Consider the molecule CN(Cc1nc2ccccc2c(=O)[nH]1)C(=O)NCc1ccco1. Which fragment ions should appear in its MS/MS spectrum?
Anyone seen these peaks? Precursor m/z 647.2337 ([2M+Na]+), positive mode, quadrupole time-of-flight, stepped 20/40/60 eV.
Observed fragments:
212.0830 (229), 213.0785 (45), 335.1124 (999)
